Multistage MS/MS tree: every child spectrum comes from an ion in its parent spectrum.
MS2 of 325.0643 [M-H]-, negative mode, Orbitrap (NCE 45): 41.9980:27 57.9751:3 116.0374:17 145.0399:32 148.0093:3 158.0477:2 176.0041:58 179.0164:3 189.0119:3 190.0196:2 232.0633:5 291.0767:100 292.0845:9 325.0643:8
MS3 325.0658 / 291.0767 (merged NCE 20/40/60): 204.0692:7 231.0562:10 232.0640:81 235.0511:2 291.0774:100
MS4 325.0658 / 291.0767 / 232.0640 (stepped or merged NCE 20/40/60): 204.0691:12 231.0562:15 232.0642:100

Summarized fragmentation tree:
C17H13N2O3S-, minus H2S gives C17H11N2O3-
- Chemical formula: C17H14N2O3S
- SMILES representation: COC(=O)c1ccc(CSc2nc(=O)c3ccccc3[nH]2)cc1
